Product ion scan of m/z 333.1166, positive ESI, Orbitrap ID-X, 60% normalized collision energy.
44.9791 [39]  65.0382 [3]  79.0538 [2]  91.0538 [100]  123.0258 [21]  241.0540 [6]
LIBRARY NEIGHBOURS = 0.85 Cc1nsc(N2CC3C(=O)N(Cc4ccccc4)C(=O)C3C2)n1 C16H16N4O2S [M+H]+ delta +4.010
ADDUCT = [M+H]+
FORMULA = C19H16N4S
FRAGMENTS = 241.0540 C12H9N4S+, 91.0538 C7H7+
SMILES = Cn1nc(-c2ccccc2)c2c(=S)n(Cc3ccccc3)ncc21
